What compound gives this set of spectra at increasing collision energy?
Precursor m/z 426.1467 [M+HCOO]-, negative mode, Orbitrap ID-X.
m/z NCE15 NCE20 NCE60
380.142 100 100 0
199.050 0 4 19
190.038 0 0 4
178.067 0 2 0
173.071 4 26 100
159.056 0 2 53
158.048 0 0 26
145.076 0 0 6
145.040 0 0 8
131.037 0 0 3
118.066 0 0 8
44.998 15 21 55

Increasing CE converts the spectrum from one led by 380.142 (C21H19FN3O3-) to one led by 173.071 (C10H9N2O-).
{"formula": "C21H20FN3O3", "smiles": "COc1cc2c(cc1F)CCC2NC(=O)Cn1c(C)nc2ccccc2c1=O"}
